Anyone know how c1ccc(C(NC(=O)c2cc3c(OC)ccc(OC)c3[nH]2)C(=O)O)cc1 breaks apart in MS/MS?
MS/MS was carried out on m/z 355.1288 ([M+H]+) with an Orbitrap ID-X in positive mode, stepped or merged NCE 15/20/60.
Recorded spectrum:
106.0648:234 146.0596:32 149.0593:205 161.0467:83 163.0623:25 176.0338:51 176.0702:383 178.0860:27 191.0573:153 204.0650:999 220.0840:34 309.1230:32 355.1253:64
